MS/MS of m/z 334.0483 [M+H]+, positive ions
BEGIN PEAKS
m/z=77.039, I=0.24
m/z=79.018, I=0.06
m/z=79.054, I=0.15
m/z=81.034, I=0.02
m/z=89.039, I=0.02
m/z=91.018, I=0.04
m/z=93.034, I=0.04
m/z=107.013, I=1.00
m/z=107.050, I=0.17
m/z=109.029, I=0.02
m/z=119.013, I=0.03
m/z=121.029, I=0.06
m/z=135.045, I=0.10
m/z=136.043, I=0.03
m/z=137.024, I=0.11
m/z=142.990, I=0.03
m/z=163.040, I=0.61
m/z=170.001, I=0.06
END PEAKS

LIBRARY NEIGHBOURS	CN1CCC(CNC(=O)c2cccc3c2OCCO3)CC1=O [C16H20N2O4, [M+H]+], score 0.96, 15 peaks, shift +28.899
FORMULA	C16H12ClNO5
SMILES	C(=O)(Nc1cc2c(cc1Cl)OCO2)c1cccc2c1OCCO2
INSTRUMENT	Bruker timsTOF Pro 2
COLLISION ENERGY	60 eV
CCS	170.2
